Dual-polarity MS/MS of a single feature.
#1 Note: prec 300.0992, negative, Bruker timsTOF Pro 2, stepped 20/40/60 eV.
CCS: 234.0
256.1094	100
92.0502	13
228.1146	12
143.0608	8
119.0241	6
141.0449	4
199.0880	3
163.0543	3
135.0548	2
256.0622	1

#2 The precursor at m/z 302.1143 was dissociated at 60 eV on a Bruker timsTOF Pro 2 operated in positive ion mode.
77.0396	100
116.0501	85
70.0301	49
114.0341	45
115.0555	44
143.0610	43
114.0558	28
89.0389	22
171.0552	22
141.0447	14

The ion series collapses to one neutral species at 301.1065 from 300.0992 as [M-H]-, 301.1070 from 302.1143 as [M+H]+.
1. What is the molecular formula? C15H15N3O4
2. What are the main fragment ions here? from the [M-H]- precursor, 256.1094 C14H14N3O2-; 228.1146 C13H14N3O-; 143.0608 C9H7N2-; 141.0449 C9H5N2-
3. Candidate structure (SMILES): O=C(O)c1cc(C(=O)N2CCOCC2)n(-c2ccccc2)n1
4. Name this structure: 5-(morpholine-4-carbonyl)-1-phenyl-1H-pyrazole-3-carboxylic acid
